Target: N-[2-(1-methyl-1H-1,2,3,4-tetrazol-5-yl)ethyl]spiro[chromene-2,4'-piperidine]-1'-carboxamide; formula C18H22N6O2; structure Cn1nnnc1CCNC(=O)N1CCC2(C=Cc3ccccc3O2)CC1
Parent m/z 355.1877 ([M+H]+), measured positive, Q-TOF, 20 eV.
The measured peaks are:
Intense (above 30% of base peak): [154.0730 [C5H8N5O+],185.0969 [C13H13O+],200.0715 [C12H10NO2+],202.1236 [C13H16NO+],228.1028 [C14H14NO2+],355.1894 [C18H23N6O2+]]
Moderate (5-30%): [128.0938 [C4H10N5+],171.0995 [C5H11N6O+],173.0966 [C12H13O+],271.1450 [C16H19N2O2+]]
Faint (below 5%): [107.0497 [C7H7O+],111.0561 [C5H7N2O+],155.0934,183.0995 [C6H11N6O+]]
